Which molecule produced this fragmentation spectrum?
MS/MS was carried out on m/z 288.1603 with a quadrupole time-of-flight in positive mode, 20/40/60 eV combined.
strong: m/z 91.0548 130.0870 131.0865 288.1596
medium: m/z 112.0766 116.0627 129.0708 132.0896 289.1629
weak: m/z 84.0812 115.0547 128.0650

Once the [M+H]+ adduct is accounted for, M = 288.1603 - 1.0073 = 287.1530 Da.
Got 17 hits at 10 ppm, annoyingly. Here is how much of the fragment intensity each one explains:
C10H21N7OS +0.7 ppm, 88%
C17H21NO3 +3.1 ppm, 89%
C11H22N5O2P +6.7 ppm, 88%
C10H18FN7O2 +8.4 ppm, 89%
C12H19F2N5O -9.6 ppm, 89%
Candidate C17H21NO3 preferred (+3.1 ppm, RDBE 8); candidates such as C10H18FN7O2 achieve the same coverage only with more heteroatom kinds.
Reading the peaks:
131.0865 C10H11+, loss of C7H11NO3
130.0870 C6H12NO2+, loss of C11H10O
129.0708 C10H9+, loss of C7H13NO3
116.0627 C9H8+, loss of C8H14NO3
115.0547 C9H7+, loss of C8H15NO3
112.0766 C6H10NO+, loss of C11H12O2
91.0548 C7H7+, loss of C10H15NO3; benzyl/tropylium
84.0812 C5H10N+, loss of C12H12O3; tetrahydropyridinium (piperidine type)
Parts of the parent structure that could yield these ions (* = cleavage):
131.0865 *C1CCCc2ccccc21
130.0870 *N1CCC(C(=O)O)CC1
129.0708 *C1CCCc2ccccc21
116.0627 *CCCc1ccccc1*
ID: O=C(O)C1CCN(C(=O)C2CCCc3ccccc32)CC1  FORMULA: C17H21NO3
